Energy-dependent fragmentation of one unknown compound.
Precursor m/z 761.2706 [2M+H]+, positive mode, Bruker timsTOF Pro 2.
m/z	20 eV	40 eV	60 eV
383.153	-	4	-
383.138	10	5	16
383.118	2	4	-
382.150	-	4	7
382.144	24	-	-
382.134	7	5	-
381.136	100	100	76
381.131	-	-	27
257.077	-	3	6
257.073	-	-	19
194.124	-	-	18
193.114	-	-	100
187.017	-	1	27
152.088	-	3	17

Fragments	193.114 C11H14FN2+, 187.017 C6H7N2O3S+
Formula	C17H21FN4O3S
Name	1-(2-fluorophenyl)-2-methyl-4-{5H,6H,7H-pyrazolo[3,2-b][1,3]oxazine-3-sulfonyl}piperazine
Smiles	N1(c2ccccc2F)CCN(S(=O)(=O)c2cnn3c2OCCC3)CC1C
